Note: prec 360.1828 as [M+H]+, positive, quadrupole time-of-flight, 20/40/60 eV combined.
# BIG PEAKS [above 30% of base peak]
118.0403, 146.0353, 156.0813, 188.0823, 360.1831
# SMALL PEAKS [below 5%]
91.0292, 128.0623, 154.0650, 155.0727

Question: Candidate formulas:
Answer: C21H21N5O (+2.5 ppm), C12H28Cl2FN7 (-3.4 ppm), C13H31ClN3O4P (+4.0 ppm); 48 CHNOPSFCl formulas within 10 ppm
Question: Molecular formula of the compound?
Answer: C21H21N5O
Question: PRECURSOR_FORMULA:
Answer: C21H22N5O+
Question: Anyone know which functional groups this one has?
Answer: amide, benzene ring, pyridine, pyrazole
Question: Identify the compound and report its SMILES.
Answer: c1nn(C(C)C)c2ncc(C(=O)NCCc3cccc4cccnc34)cc12
